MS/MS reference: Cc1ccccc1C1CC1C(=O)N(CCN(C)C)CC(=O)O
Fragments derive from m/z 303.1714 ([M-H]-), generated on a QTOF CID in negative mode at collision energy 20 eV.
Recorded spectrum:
1) x=122.0609; ab=2; assignment=C7H8NO-
2) x=157.0664; ab=64; assignment=C11H9O-
3) x=157.1025; ab=2
4) x=159.0811; ab=4; assignment=C11H11O-
5) x=172.1134; ab=4; assignment=C12H14N-
6) x=188.1081; ab=20; assignment=C12H14NO-
7) x=214.1237; ab=26; assignment=C14H16NO-
8) x=259.1817; ab=30; assignment=C16H23N2O-
9) x=303.1720; ab=100; assignment=C17H23N2O3-
